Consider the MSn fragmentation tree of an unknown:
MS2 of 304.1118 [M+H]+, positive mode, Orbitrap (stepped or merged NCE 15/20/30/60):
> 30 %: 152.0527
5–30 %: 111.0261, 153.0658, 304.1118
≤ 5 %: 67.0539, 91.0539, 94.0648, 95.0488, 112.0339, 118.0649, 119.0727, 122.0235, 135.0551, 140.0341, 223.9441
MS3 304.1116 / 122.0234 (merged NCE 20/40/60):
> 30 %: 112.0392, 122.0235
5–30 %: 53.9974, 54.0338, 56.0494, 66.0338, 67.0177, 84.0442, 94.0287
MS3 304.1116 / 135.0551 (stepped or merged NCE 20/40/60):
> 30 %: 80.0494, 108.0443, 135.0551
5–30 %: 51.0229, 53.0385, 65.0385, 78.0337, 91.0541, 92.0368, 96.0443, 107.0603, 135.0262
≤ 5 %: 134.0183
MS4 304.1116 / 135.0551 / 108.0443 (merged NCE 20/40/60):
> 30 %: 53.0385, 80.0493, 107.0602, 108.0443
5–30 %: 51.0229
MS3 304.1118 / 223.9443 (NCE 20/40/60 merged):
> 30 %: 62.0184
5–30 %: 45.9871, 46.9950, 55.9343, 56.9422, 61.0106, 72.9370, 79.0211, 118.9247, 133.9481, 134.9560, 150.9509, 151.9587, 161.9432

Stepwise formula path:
C15H18N3O2S+, minus C9H14N2S gives C6H4NO2+
C15H18N3O2S+, minus C8H11NOS gives C7H7N2O+, minus CHN gives C6H6NO+
Q: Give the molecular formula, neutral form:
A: C15H17N3O2S
Q: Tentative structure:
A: CN(Cc1nc2c(s1)CCCC2)C(=O)c1ccc[nH]c1=O
